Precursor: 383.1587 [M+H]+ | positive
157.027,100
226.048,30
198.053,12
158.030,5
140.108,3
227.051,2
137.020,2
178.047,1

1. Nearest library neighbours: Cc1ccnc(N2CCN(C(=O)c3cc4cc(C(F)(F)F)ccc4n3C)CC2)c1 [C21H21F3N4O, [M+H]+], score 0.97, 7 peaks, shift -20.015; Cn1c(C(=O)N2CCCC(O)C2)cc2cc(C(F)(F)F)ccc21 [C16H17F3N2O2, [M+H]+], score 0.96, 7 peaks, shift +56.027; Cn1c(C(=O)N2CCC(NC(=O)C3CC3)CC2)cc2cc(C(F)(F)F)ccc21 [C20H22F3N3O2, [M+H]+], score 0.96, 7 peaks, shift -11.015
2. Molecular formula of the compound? C19H21F3N2O3
3. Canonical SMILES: Cn1c(C(=O)N2CCCCC2CCC(=O)O)cc2cc(C(F)(F)F)ccc21
4. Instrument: Bruker timsTOF Pro 2
5. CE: 60 eV
6. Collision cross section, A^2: 189.8
